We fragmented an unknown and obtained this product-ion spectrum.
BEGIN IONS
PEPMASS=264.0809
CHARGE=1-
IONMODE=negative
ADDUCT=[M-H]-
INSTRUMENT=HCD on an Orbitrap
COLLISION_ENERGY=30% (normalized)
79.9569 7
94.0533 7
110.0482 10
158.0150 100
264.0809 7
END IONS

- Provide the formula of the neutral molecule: C12H15N3O2S
- Enter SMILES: Cc1n[nH]c(C)c1S(=O)(=O)N(C)c1ccccc1
